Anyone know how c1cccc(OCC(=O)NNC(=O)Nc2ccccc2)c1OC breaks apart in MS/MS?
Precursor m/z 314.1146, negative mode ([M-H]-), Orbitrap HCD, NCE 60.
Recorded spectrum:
108.021:100,
123.044:47,
92.050:6,
107.037:3,
41.998:3 = CNO-
